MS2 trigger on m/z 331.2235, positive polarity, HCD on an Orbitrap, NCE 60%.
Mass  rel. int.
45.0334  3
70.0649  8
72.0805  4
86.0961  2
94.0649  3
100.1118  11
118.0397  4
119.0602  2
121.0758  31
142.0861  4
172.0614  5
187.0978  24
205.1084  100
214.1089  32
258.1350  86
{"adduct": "[M+H]+", "candidate_formulas": "C22H28F2 (+1.0 ppm), C17H26N6O (-1.8 ppm), C12H26F4N6 (+2.2 ppm), C16H30N2O5 (+2.3 ppm); 8 CHNOPSFCl formulas within 5 ppm", "formula": "C17H26N6O", "fragments": "258.1350 C13H16N5O+; 214.1089 C11H12N5+; 187.0978 C10H11N4+; 172.0614 C8H6N5+; 118.0397 C6H4N3+; 100.1118 C6H14N+; 72.0805 C4H10N+; 70.0649 C4H8N+", "neutral_losses": "C4H11N (diethylamine) to 258.1350", "rdbe": "8", "smiles": "CCN(CC)CCNC(=O)c1cc(N2CCCC2)n2nccc2n1", "name": "N-[2-(DIETHYLAMINO)ETHYL]-7-(PYRROLIDIN-1-YL)PYRAZOLO[1,5-A]PYRIMIDINE-5-CARBOXAMIDE"}
